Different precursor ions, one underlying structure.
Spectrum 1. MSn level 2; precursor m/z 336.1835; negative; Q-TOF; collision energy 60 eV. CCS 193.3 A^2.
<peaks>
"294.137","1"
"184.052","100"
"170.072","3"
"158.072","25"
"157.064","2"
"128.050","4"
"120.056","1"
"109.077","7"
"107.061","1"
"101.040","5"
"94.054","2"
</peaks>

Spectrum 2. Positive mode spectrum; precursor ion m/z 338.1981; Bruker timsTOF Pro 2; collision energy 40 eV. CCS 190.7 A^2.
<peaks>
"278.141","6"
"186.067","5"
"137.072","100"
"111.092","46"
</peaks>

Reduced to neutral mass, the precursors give 337.1908 from 336.1835 as [M-H]-; 337.1908 from 338.1981 as [M+H]+.
{"formula": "C19H23N5O", "fragments": "from the [M+H]+ precursor, 278.141 C16H16N5+; 186.067 C10H8N3O+; 137.072 C7H9N2O+; 111.092 C6H11N2+", "smiles": "Cc1nn(C)c(C)c1C(=O)Nc1cc(-c2ccccc2)nn1C(C)C"}
